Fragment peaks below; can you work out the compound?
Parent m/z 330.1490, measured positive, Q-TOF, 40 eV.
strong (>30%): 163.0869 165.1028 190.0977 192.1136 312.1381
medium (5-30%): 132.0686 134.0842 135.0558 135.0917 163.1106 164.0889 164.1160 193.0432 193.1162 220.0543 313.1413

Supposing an [M+H]+ ion, M works out to 330.1490 - 1.0073 = 329.1417 Da.
Formula: C14H23N3O4S, +2.4 ppm, RDBE 5 (one of 48 candidates at 10 ppm).
Sub-formulas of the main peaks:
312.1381 C14H22N3O3S+, loss of water (H2O)
220.0543 C10H10N3OS+, loss of C4H14O3
192.1136 C10H14N3O+, loss of C4H10O3S
190.0977 C10H12N3O+, loss of C4H12O3S
165.1028 C9H13N2O+, loss of C5H11NO3S
163.0869 C9H11N2O+, loss of C5H13NO3S
135.0558 C7H7N2O+, loss of C7H17NO3S
Observed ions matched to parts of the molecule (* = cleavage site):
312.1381 *C(=O)c1[nH]c(C2CCCN(S(=O)(=O)CC(C)C)C2)nc1C
192.1136 *C(=O)c1[nH]c(C2CCCN(*)C2)nc1C
190.0977 *C(=O)c1[nH]c(C2CCCN(*)C2)nc1C
This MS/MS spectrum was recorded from Cc1nc(C2CCCN(S(=O)(=O)CC(C)C)C2)[nH]c1C(=O)O, which has the formula C14H23N3O4S.
